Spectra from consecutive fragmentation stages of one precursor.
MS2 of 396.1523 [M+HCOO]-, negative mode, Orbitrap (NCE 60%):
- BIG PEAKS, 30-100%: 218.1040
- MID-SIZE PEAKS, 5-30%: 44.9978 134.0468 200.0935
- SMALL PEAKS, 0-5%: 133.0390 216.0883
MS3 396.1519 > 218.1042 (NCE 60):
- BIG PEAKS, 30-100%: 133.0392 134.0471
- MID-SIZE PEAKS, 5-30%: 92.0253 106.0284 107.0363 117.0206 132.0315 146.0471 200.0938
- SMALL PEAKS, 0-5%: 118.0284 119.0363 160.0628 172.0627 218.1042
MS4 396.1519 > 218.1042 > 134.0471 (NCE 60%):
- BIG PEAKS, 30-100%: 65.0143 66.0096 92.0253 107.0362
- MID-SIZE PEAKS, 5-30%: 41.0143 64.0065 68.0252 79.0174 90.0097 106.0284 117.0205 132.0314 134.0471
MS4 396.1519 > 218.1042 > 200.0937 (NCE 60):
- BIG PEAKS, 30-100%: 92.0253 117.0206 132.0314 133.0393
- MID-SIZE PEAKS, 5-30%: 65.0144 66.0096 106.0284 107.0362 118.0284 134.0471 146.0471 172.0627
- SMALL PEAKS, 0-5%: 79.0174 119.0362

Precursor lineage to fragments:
C16H22N5O7- -(C6H10O6)-> C10H12N5O- -(C5H8O)-> C5H4N5-
C16H22N5O7- -(C6H10O6)-> C10H12N5O- -(H2O)-> C10H10N5-
- What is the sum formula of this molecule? C15H21N5O5
- So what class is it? Nucleosides, nucleotides, and analogues > Purine nucleosides
- Which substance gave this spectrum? N-2-Hydroxycyclopentyladenosine
- Tentative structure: OCC1OC(n2cnc3c(NC4CCCC4O)ncnc32)C(O)C1O
